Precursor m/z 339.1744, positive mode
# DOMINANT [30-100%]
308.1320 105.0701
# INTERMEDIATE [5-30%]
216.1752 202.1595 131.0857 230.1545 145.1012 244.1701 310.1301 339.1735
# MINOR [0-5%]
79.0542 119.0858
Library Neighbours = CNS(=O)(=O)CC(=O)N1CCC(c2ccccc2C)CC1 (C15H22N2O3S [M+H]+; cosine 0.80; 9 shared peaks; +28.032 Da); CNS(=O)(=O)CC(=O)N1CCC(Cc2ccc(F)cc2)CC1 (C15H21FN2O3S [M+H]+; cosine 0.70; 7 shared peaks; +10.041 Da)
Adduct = [M+H]+
Formula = C17H26N2O3S
Fragments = 308.1320 C16H22NO3S+; 216.1752 C15H22N+; 105.0701 C8H9+
Neutral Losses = CH5N (methylamine) to 308.1320
Smiles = CNS(=O)(=O)CC(=O)N1CCC(CCc2ccc(C)cc2)CC1
Instrument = Bruker timsTOF Pro 2
Collision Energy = 20/40/60 eV combined
Ccs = 186.7
